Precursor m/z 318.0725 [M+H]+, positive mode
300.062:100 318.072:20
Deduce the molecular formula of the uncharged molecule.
C15H15N3OS2
Which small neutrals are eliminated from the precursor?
H2O (water) to 300.062
Detected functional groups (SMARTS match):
alcohol, thioether, benzene ring, thiophene, pyrimidine
SMILES:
CSc1ccc(C(O)CNc2ncnc3ccsc23)cc1
Instrument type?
Orbitrap ID-X
CE:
20% (normalized)
